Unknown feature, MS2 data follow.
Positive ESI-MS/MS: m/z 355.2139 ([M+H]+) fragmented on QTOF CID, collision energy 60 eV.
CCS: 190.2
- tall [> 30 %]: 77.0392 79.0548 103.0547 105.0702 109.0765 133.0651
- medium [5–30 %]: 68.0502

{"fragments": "133.0651 C9H9O+, 109.0765 C6H9N2+, 105.0702 C8H9+, 103.0547 C8H7+, 79.0548 C6H7+", "formula": "C20H26N4O2", "rdbe": "10", "smiles": "CCc1ccc(C(=O)N2CCN(C(=O)Cc3c(C)n[nH]c3C)CC2)cc1"}
